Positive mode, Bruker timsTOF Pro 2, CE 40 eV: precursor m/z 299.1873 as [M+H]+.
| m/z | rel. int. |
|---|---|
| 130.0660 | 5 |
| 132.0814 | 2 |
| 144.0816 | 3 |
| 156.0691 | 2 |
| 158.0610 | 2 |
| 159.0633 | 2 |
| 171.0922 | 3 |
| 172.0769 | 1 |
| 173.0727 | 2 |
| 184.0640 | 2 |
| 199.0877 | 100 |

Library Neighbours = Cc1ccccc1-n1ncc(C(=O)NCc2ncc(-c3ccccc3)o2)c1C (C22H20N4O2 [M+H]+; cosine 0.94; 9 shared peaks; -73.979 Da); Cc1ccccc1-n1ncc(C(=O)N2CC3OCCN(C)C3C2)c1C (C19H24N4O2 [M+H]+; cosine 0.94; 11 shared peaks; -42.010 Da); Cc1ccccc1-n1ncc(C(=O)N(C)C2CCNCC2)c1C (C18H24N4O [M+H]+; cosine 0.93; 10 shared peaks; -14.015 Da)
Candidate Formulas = C17H22N4O (+2.2 ppm), C15H27N2O2P (-3.3 ppm), C11H27ClN4O3 (+9.6 ppm); 17 CHNOPSFCl formulas within 10 ppm
Formula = C17H22N4O
Precursor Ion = C17H23N4O+
Rdbe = 9
Smiles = Cc1ccccc1-n1ncc(C(=O)N2CCC(CN)C2)c1C
Name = 1-{1-[5-methyl-1-(2-methylphenyl)-1H-pyrazole-4-carbonyl]pyrrolidin-3-yl}methanamine
